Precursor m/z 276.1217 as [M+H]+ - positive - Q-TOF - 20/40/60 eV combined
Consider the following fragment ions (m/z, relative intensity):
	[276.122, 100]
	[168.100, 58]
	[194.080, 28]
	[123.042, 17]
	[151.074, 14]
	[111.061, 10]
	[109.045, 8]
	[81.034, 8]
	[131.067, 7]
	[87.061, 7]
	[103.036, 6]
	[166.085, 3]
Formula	C13H16F3NO2
Smiles	O=C(Cc1ccoc1)N1CCC(CC(F)(F)F)CC1
